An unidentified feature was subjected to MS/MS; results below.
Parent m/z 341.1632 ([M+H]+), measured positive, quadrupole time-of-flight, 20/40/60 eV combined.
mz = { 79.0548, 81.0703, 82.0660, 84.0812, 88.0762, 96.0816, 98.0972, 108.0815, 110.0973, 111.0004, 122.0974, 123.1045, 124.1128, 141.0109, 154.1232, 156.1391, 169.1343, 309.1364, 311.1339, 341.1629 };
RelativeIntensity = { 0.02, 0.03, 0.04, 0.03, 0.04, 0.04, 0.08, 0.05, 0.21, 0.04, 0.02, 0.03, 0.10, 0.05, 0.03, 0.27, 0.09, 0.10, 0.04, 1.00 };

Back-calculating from [M+H]+, 341.1632 - 1.0073 yields a neutral mass of 340.1559 Da.
47 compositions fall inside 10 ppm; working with C17H25ClN2O3 (+1.6 ppm; RDBE 6).
Identify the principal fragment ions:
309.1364 C16H22ClN2O2+, loss of methanol (CH4O)
169.1343 C9H17N2O+, loss of C8H9ClO2
156.1391 C9H18NO+, loss of C8H8ClNO2
124.1128 C8H14N+, loss of C9H12ClNO3
110.0973 C7H12N+, loss of C10H14ClNO3
108.0815 C7H10N+, loss of C10H16ClNO3
98.0972 C6H12N+, loss of C11H14ClNO3
Formula C17H25ClN2O3 - structure COCCN1CCC(CNC(=O)COc2cccc(Cl)c2)CC1.
